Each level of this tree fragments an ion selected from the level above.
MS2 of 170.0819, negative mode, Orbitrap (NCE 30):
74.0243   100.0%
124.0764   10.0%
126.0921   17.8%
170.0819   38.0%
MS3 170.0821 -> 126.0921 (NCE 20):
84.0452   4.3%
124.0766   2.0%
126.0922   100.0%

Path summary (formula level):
C8H12NO3- -(CO2)-> C7H12NO-
{"adduct": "[M-H]-", "formula": "C8H13NO3", "smiles": "O=C(O)CNC(=O)C1CCCC1", "name": "2-(cyclopentylformamido)acetic acid"}
